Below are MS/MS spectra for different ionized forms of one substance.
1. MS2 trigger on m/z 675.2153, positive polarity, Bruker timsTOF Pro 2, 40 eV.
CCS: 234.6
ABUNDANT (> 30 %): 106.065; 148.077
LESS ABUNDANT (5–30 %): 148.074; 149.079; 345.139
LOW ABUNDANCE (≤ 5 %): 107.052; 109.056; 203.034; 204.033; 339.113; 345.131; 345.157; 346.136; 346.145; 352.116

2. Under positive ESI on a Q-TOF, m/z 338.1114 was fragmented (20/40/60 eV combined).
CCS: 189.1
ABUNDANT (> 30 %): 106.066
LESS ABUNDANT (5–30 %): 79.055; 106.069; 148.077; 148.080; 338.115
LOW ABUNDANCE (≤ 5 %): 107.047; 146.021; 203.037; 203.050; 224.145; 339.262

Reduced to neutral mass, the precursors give 337.1040 from 675.2153 as [2M+H]+, 337.1041 from 338.1114 as [M+H]+.
1. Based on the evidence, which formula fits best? C16H14F3N3O2
2. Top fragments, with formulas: from the [M+H]+ precursor, 106.066 C7H8N+; 79.055 C6H7+
3. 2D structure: CC(=O)Nc1ccc(CNC(=O)c2ccc(C(F)(F)F)cn2)cc1
4. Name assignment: N-[(4-acetamidophenyl)methyl]-5-(trifluoromethyl)pyridine-2-carboxamide
